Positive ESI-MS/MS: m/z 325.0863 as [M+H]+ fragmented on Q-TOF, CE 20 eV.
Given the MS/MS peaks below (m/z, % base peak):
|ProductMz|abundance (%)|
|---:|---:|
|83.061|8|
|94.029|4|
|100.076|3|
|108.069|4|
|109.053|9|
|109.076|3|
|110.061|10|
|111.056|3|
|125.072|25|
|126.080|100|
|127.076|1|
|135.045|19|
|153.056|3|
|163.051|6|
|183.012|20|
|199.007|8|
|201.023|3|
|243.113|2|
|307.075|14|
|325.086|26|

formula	C14H16N2O5S
smiles	CCc1noc(C)c1NS(=O)(=O)c1ccc(C(=O)O)c(C)c1
